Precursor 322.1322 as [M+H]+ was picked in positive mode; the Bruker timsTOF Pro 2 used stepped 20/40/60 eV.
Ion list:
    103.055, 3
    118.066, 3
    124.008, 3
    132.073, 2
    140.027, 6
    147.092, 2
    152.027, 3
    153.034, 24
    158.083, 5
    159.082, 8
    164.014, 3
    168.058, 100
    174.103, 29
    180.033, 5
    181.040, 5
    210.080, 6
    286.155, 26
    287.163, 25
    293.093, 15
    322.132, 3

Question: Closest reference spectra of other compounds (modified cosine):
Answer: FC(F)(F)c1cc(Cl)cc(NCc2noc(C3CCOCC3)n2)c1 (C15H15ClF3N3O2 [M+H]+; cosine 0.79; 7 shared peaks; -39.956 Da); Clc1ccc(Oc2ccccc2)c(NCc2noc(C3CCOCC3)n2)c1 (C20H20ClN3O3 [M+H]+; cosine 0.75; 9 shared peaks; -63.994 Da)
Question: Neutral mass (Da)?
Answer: 321.1244
Question: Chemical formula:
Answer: C16H20ClN3O2
Question: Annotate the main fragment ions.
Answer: 287.163 C16H21N3O2+, 286.155 C16H20N3O2+, 168.058 C9H11ClN+
Question: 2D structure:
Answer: CCc1ccc(NCc2noc(C3CCOCC3)n2)cc1Cl
